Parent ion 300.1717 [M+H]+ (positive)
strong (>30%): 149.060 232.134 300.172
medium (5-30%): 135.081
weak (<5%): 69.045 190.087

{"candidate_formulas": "C12H24F3N3S (+0.4 ppm), C10H21N9S (+1.2 ppm), C15H26NO3P (-2.0 ppm), C17H21N3O2 (+3.5 ppm), C13H27ClFNO3 (-6.4 ppm); 22 CHNOPSFCl formulas within 10 ppm", "formula": "C17H21N3O2", "fragments": "232.134 C14H18NO2+; 149.060 C9H9O2+", "smiles": "O=C(c1cccc(OCC)c1)N1CCC(n2ccnc2)CC1", "instrument": "Bruker timsTOF Pro 2", "collision_energy": "20 eV"}
